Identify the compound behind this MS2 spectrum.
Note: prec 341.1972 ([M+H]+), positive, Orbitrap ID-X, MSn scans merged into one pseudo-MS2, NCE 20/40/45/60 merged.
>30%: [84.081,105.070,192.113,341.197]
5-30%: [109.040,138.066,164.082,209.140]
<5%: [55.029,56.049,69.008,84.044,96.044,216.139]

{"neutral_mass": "340.1899", "fragments": "192.113 C10H14N3O+; 138.066 C6H8N3O+; 109.040 C5H5N2O+; 105.070 C8H9+; 84.081 C5H10N+", "formula": "C19H24N4O2", "rdbe": "10", "smiles": "Cc1ccc(CC(=O)NC2CCCN(c3nc(C)cc(=O)[nH]3)C2)cc1"}
